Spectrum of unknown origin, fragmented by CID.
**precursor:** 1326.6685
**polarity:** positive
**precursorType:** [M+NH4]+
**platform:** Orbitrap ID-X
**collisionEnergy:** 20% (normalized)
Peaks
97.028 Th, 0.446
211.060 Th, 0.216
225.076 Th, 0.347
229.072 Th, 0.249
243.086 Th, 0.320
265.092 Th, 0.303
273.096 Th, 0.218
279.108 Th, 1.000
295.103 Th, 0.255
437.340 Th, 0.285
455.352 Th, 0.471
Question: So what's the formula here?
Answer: C62H100O29
Question: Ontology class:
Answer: Prenol lipids / Terpene glycosides
Question: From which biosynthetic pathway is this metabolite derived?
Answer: Terpenoids / Triterpenoids
Question: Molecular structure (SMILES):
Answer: CC1OC(OC2C(OC(=O)C34CCC(C)(C)CC3C3=CCC5C6(C)CCC(OC7OC(COC8OCC(O)C(O)C8O)C(O)C(O)C7O)C(C)(C)C6CCC5(C)C3(C)CC4O)OCC(O)C2O)C(O)C(O)C1OC1OCC(O)C(OC2OCC(O)C(O)C2O)C1O
Question: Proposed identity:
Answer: Astersaponin F
